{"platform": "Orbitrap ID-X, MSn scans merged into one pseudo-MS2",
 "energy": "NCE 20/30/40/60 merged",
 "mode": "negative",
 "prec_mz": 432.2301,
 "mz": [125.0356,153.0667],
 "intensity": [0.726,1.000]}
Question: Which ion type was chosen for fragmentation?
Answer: [M-H]-
Question: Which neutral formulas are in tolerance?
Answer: C26H31N3O3 (+1.9 ppm), C16H29F6N7 (-3.4 ppm), C22H35F3NO2P (+3.8 ppm), C22H37ClFNO4 (-4.9 ppm); 47 CHNOPSFCl formulas within 5 ppm
Question: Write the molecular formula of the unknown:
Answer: C26H31N3O3
Question: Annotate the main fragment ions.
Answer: 153.0667 C7H9N2O2-, 125.0356 C5H5N2O2-
Question: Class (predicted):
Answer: Benzopyrans / 1-benzopyrans
Question: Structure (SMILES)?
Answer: C=CC(C)(C)c1[nH]c2cc3c(cc2c1CC1NC(=O)C2CCCN2C1=O)C=CC(C)(C)O3
Question: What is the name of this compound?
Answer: Asperversiamide F
